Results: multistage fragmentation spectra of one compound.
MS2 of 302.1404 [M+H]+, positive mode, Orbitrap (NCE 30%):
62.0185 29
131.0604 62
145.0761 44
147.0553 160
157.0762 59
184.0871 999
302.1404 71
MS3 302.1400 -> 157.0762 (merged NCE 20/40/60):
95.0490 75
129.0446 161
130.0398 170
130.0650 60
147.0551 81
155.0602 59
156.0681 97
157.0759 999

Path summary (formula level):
C18H16N5+ -(C8H7N3)-> C10H9N2+
Determine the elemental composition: C18H15N5. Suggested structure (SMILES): c1ccc2nc(N3CC(n4cnc5ccccc54)C3)cnc2c1.
